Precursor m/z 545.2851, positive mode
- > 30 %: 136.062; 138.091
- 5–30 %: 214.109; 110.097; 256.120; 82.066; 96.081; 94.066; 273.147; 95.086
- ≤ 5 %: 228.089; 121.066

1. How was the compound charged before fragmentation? [2M+H]+
2. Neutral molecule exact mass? 272.1386
3. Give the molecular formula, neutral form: C13H16N6O
4. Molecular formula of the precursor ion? C26H33N12O2+
5. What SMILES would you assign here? c1(NC2CCC(=O)NC23CCC3)nccn2cnnc12
6. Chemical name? 9-({[1,2,4]triazolo[4,3-a]pyrazin-8-yl}amino)-5-azaspiro[3.5]nonan-6-one
7. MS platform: Bruker timsTOF Pro 2
8. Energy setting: 60 eV
9. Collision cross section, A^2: 224.3
